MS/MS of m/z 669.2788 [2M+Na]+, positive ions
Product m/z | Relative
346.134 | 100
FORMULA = C16H19F2N3O2
INSTRUMENT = Bruker timsTOF Pro 2
COLLISION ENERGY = 40 eV
CCS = 248.8
